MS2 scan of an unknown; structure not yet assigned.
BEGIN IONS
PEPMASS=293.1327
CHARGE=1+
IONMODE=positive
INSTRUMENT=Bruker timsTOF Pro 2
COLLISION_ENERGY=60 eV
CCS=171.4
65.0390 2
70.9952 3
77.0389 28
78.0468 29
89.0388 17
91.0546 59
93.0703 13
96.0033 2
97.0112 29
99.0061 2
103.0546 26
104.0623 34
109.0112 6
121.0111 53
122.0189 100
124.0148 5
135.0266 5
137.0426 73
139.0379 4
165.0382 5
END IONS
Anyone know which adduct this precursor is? [M+H]+. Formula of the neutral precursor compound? C15H20N2O2S. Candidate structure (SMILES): CSc1ccc(C)c(C(=O)N2CCN(C(C)=O)CC2)c1.
